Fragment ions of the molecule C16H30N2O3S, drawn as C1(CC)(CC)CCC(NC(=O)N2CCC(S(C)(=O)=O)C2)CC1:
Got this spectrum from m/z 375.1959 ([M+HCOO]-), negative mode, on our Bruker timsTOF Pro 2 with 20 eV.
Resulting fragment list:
over 30%:
78.985 [CH3O2S-] / 329.190 [C16H29N2O3S-] / 375.195
up to 5%:
148.042 / 194.047 / 197.166 [C11H21N2O-]
Collision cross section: 193.7
